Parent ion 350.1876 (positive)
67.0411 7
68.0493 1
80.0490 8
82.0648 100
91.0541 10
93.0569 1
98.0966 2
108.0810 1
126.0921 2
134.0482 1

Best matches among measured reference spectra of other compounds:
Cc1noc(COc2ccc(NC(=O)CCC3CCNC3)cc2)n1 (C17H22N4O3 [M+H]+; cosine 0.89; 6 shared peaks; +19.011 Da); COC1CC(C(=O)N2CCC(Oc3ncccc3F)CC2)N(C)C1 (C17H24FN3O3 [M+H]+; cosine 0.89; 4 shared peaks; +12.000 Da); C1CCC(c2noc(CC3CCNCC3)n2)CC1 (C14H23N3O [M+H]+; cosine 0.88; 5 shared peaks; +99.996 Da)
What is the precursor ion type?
[M+H]+
Formula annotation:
C21H23N3O2
What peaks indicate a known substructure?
91.0541 = benzyl/tropylium
Degrees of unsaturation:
12
SMILES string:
c1cc(OCc2ccccc2)ccc1-c1noc(CCC2CCNC2)n1
Instrument:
Bruker timsTOF Pro 2
CE:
60 eV
CCS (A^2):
194.8
